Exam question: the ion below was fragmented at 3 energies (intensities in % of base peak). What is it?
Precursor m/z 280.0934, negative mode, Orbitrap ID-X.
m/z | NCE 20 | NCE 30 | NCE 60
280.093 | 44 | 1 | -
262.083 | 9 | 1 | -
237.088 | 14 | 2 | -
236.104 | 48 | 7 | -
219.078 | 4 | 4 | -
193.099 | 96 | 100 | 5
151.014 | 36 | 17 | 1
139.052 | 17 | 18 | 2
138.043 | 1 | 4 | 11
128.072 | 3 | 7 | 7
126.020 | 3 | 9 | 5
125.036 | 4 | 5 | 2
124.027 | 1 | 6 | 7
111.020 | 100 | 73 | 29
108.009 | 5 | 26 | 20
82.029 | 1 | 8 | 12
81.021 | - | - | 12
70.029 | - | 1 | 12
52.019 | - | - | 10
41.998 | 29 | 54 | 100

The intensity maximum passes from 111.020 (C4H3N2O2-) at low energy to 41.998 (CNO-) at high energy.
ADDUCT	[M-H]-
FORMULA	C12H15N3O5
SMILES	n1(CC(=O)N(CC(=O)O)CC2CC2)ccc(=O)[nH]c1=O
